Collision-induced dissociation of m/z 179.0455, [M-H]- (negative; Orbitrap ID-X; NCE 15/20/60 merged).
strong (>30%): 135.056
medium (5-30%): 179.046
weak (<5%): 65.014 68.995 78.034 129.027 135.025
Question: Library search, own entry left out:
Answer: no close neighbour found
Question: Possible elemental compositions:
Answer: C6H10F2N2S (-2.8 ppm), C8H8N2O3 (-4.0 ppm)
Question: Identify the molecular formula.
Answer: C8H8N2O3
Question: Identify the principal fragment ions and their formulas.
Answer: 135.056 C7H7N2O-; 78.034 C5H4N-
Question: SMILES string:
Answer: CNC(=O)c1cccc(C(=O)O)n1
